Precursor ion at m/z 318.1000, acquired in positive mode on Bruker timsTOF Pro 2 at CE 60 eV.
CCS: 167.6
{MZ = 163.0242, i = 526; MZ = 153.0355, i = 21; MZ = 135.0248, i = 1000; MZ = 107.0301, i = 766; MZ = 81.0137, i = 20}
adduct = [M+H]+
formula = C14H12FN5O3
fragments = 163.0242 C6H3N4O2+, 135.0248 C8H4FO+, 107.0301 C7H4F+
groups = amide; benzene ring; morpholine; furan; aryl fluoride
smiles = O=C(c1ccc(F)c2occc12)N1CCOCC1c1nnn[nH]1
